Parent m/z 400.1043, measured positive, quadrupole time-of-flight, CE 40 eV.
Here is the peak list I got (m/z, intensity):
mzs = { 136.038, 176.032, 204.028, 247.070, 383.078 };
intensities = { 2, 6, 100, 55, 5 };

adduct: [M+H]+
neutral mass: 399.0961
formula: C18H17ClF3N3O2
fragments: 383.078 C18H15ClF3N2O2+, 204.028 C8H5F3NO2+, 176.032 C7H5F3NO+
groups: amide, secondary amine, benzene ring, pyridine, piperazine, trifluoromethyl, aryl chloride
smiles: O=C(c1ccc(OCC(F)(F)F)nc1)N1CCNCC1c1cccc(Cl)c1
